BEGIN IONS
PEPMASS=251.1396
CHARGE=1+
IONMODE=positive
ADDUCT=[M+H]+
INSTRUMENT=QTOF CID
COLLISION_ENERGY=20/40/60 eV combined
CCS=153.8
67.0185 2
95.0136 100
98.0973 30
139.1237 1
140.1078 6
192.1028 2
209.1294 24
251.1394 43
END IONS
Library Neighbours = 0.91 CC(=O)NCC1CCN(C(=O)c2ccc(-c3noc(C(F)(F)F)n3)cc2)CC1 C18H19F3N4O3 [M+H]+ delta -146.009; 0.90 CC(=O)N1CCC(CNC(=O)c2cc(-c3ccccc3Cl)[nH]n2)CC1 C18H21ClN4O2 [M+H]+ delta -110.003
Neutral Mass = 250.1317
Candidate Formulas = C13H18N2O3 (+2.3 ppm), C12H23ClO3 (-5.0 ppm), C8H19ClN6O (+5.7 ppm); 10 CHNOPSFCl formulas within 10 ppm
Formula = C13H18N2O3
Smiles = c1(C(=O)NCC2CCN(C(C)=O)CC2)ccoc1
